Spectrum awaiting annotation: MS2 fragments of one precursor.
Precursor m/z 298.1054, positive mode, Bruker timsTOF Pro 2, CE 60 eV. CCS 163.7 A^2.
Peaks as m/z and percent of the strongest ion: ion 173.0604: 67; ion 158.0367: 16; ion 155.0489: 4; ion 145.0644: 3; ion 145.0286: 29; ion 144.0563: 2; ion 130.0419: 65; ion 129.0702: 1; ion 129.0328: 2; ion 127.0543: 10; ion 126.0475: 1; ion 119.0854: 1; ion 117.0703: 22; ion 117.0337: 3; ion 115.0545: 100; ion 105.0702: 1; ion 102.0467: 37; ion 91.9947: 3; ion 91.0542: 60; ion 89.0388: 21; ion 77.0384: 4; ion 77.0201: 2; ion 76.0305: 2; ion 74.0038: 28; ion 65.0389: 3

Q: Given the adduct [M+H]+, what is the neutral mass? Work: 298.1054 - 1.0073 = 297.0981 Da.
Accurate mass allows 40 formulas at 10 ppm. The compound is C15H14F3NO2 (+1.5 ppm, 8 rings plus double bonds).
How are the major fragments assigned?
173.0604 C11H9O2+, loss of C4H6F3N
158.0367 C10H6O2+, loss of C5H9F3N
145.0286 C9H5O2+, loss of C6H10F3N
127.0543 C10H7+, loss of C5H8F3NO2
117.0703 C9H9+, loss of C6H6F3NO2
115.0545 C9H7+, loss of C6H8F3NO2
102.0467 C8H6+, loss of C7H9F3NO2
91.0542 C7H7+, loss of C8H8F3NO2; benzyl/tropylium
89.0388 C7H5+, loss of C8H10F3NO2
Portions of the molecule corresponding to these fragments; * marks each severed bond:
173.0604 *C(=O)c1coc2ccc(CC)cc12
158.0367 *Cc1ccc2occ(C(*)=O)c2c1
145.0286 *C(=O)c1coc2ccc(*)cc12
Record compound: 1-(5-ethyl-1-benzofuran-3-carbonyl)-3-(trifluoromethyl)azetidine [C15H14F3NO2] CCc1ccc2occ(C(=O)N3CC(C(F)(F)F)C3)c2c1
